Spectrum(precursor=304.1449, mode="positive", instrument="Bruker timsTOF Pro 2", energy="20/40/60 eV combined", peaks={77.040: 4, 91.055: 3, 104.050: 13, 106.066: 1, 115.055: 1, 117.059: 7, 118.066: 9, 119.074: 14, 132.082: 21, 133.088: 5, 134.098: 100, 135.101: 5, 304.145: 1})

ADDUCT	[M+H]+
FORMULA	C19H17N3O
SMILES	CN(CCn1cc(C#N)c(=O)c2ccccc21)c1ccccc1
